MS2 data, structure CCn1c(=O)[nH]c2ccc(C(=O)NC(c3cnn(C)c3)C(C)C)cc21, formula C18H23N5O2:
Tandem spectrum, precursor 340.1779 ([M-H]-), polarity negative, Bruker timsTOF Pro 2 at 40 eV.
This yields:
# +++ (> 30 %)
160.0647 / 340.1789 [C18H22N5O2-]
# ++ (5–30 %)
132.0330 / 133.0408 [C7H5N2O-] / 188.0595 / 296.1155 [C15H14N5O2-] / 311.1396 [C16H17N5O2-] / 312.1466 [C16H18N5O2-]
